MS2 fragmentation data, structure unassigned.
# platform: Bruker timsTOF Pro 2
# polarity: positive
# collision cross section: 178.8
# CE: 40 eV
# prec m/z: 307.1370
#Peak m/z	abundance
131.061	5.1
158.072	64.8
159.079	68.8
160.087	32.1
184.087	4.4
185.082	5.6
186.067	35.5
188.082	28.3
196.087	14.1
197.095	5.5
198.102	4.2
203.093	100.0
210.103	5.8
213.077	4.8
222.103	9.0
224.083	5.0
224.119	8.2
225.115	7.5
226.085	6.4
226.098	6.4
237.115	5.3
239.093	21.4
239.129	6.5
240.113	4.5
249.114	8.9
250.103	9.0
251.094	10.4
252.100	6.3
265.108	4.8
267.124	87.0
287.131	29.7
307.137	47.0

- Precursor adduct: [M+H]+
- Provide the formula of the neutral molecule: C15H16F2N4O
- Best-matching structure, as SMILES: c1ncc(-c2cnn(C)c2)cc1C(=O)NC1CCCC1(F)F
